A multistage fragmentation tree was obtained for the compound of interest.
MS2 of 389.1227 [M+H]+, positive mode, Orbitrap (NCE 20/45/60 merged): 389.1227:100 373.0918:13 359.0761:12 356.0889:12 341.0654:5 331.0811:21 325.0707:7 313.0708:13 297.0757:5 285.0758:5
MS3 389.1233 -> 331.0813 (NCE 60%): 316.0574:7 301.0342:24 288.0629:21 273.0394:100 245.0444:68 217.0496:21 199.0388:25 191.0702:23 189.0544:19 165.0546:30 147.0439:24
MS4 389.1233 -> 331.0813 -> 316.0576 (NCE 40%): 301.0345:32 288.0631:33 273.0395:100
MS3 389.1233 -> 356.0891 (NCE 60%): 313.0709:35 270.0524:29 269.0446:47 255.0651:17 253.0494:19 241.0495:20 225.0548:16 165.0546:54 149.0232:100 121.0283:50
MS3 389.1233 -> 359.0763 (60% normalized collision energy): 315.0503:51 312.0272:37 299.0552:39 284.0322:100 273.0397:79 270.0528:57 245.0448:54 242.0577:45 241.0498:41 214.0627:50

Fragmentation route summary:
C20H21O8+ -(C3H6O)-> C17H15O7+ -(CH3)-> C16H12O7+
C20H21O8+ -(CH5O)-> C19H16O7+
C20H21O8+ -(C2H6)-> C18H15O8+
Q: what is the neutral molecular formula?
C20H20O8
How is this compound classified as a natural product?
Shikimates and Phenylpropanoids > Flavonoids
Known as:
Artemetin
What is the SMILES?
COc1ccc(-c2oc3cc(OC)c(OC)c(O)c3c(=O)c2OC)cc1OC
